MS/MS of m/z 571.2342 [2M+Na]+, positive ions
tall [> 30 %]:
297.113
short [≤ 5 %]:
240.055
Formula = C14H15FN4O
Instrument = Bruker timsTOF Pro 2
Collision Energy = 20/40/60 eV combined
Ccs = 225.2
